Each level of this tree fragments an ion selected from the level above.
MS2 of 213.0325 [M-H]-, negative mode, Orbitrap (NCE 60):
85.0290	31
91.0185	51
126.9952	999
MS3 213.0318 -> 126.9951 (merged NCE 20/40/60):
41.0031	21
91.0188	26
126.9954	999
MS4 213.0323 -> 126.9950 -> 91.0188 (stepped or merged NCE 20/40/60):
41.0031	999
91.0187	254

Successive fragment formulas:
C10H10ClO3- -(C4H6O2)-> C6H4ClO- -(ClH)-> C6H3O-
Question: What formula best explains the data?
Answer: C10H11ClO3
Question: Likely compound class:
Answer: Benzenoids > Benzene and substituted derivatives > Phenoxyacetic acid derivatives
Question: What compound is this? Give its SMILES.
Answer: CC(C)(Oc1ccc(Cl)cc1)C(=O)O
Question: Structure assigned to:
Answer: clofibric acid
